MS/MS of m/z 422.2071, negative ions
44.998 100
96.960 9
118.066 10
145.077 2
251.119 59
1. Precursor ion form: [M+HCOO]-
2. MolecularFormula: C23H27N3O2
3. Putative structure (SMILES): O=C(Nc1ccc2c(c1)CN(C(=O)c1ccccc1)CC2)NC1CCCCC1
4. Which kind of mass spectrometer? Orbitrap ID-X
5. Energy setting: 60% (normalized)
